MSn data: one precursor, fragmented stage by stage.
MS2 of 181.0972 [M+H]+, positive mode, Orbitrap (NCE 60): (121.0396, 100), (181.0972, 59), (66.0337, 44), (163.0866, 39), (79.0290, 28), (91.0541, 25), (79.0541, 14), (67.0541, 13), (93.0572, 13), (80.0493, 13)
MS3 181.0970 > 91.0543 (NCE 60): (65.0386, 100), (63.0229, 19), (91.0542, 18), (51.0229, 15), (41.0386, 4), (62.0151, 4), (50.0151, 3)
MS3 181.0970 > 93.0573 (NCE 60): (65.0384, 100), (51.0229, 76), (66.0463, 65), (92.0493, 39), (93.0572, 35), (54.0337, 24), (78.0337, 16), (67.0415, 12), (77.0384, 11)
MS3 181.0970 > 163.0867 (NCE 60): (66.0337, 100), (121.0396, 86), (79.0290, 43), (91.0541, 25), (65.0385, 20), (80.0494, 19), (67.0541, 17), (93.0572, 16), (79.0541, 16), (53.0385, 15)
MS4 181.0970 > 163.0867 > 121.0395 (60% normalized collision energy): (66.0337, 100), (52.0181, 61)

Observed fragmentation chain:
C9H13N2O2+ -(C3H6NO2)-> C6H7N+
C9H13N2O2+ -(H2O)-> C9H11N2O+ -(C3H6)-> C6H5N2O+
{"formula": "C9H12N2O2", "smiles": "n1[nH]c2c(c1C(=O)O)CC(C)CC2"}
